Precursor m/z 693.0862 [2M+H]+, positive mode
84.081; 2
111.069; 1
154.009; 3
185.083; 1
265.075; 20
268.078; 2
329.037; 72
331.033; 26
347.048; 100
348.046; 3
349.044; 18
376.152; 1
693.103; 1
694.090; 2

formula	C13H15ClN2O5S
precursor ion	C26H31Cl2N4O10S2+
rdbe	7
smiles	Clc1cc(S(=O)(=O)NCC2(C)CCC(=O)N2)ccc1C(=O)O
instrument	Bruker timsTOF Pro 2
collision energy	stepped 20/40/60 eV
ccs	249.4
